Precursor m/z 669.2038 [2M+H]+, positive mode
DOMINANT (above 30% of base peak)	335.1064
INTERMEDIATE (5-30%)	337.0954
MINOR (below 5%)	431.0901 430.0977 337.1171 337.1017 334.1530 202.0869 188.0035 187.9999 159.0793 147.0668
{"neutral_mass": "334.0987", "formula": "C16H18N2O4S", "precursor_ion": "C32H37N4O8S2+", "fragments": "187.9999 C6H6NO4S+", "smiles": "CCc1cccc2c1N(C(=O)c1coc(S(=O)(=O)NC)c1)CC2", "instrument": "Bruker timsTOF Pro 2", "collision_energy": "40 eV", "ccs": "241.6"}
